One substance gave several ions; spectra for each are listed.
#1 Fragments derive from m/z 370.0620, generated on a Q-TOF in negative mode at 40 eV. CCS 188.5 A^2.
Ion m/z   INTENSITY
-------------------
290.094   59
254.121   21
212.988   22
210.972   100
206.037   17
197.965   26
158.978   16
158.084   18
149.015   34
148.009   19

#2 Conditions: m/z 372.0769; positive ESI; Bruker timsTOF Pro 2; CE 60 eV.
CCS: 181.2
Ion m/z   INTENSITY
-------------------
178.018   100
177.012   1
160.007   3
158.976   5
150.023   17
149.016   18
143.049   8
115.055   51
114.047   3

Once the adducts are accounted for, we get 371.0693 from 370.0620 as [M-H]-, 371.0696 from 372.0769 as [M+H]+.
formula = C17H19Cl2NO4
fragments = from the [M-H]- precursor, 290.094 C16H17ClNO2-; 212.988 C10H7Cl2O-; 210.972 C10H5Cl2O-; 197.965 C9H4Cl2O-; 149.015 C9H6Cl-
smiles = O=C(O)CN(C(=O)C1CC1c1ccc(Cl)cc1Cl)C1CCOCC1
